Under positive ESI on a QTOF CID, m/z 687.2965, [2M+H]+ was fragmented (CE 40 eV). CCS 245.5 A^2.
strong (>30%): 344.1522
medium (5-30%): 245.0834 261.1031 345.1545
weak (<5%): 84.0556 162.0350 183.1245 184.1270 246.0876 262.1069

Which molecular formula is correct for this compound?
C17H18FN5O2
Fragmentation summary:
344.1522 C17H19FN5O2+, 261.1031 C14H14FN2O2+, 162.0350 C9H5FNO+
Count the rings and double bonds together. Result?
11
Predicted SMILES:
COC1CC(c2nncn2C)N(C(=O)c2cc3c(F)cccc3[nH]2)C1
